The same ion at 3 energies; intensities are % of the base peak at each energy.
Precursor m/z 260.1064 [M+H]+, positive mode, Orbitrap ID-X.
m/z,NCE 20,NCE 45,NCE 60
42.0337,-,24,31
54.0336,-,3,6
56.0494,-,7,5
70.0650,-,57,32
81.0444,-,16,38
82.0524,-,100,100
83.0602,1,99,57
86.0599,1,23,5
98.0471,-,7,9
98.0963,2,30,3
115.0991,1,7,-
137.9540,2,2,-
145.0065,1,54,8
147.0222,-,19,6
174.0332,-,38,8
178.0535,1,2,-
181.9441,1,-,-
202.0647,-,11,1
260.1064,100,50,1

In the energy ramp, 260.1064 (C10H18N3O3S+) starts as the base peak and 82.0524 (C4H6N2+) ends as it.
Base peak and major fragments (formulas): 202.0647 C7H12N3O2S+, 174.0332 C5H8N3O2S+, 147.0222 C4H7N2O2S+, 145.0065 C4H5N2O2S+, 98.0963 C6H12N+, 86.0599 C4H8NO+, 83.0602 C4H7N2+, 82.0524 C4H6N2+
Give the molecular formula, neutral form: C10H17N3O3S
Structure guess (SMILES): CC1CN(S(=O)(=O)c2cn(C)cn2)CCCO1
